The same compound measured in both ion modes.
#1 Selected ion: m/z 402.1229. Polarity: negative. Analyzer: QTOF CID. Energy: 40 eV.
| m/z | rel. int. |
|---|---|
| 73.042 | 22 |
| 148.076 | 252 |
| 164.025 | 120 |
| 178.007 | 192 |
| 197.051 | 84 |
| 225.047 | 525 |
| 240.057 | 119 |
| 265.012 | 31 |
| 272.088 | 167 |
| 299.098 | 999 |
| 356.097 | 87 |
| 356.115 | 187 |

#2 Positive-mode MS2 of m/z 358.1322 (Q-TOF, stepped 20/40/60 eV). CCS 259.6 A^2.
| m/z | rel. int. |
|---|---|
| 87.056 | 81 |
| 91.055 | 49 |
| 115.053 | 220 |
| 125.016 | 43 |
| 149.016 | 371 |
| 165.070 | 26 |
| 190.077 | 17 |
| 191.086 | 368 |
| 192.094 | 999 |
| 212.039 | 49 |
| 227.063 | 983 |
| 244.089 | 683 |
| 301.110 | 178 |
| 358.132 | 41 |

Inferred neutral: 357.1247 from 402.1229 as [M+HCOO]-, 357.1249 from 358.1322 as [M+H]+
FORMULA	C19H20ClN3O2
FRAGMENTS	from the [M+H]+ precursor, 244.089 C15H15ClN+; 227.063 C15H12Cl+; 192.094 C15H12+; 191.086 C15H11+; 149.016 C9H6Cl+
SMILES	C1c2cc(Cl)ccc2CC(c2ccccc2)N1C(=O)CNC(=O)CN
